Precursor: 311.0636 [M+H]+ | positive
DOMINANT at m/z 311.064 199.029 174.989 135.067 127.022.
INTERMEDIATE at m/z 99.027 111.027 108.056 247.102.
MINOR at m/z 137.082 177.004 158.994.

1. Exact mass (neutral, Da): 310.0558
2. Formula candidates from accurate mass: C12H14N4O2S2 (+1.6 ppm), C7H9F3N8OS (-2.9 ppm), C13H14ClF3O3 (-6.6 ppm), C14H12F2N2O2S (-7.8 ppm); 79 CHNOPSFCl formulas within 10 ppm
3. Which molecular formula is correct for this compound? C12H14N4O2S2
4. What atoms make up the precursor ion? C12H15N4O2S2+
5. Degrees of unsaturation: 8
6. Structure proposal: Cc1cc(S(=O)(=O)Nc2c(C#N)c(C)nn2C)sc1C
7. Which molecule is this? N-(4-cyano-1,3-dimethyl-1H-pyrazol-5-yl)-4,5-dimethylthiophene-2-sulfonamide
8. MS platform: Bruker timsTOF Pro 2
9. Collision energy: stepped 20/40/60 eV
10. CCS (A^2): 166.9
